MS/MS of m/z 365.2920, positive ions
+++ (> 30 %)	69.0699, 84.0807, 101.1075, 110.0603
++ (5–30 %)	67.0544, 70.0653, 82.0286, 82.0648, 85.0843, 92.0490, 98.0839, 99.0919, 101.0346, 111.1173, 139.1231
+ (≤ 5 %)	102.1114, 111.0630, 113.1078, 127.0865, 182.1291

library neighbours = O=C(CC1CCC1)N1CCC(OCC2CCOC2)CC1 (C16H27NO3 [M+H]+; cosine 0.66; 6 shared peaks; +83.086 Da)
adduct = [M+H]+
formula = C20H36N4O2
diagnostic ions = 84.0807 = tetrahydropyridinium (piperidine type)
smiles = CC1CCCC(NC(=O)C(=O)N2CCC(N3CCN(C)CC3)CC2)CC1
instrument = Bruker timsTOF Pro 2
collision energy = 60 eV
ccs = 193.0
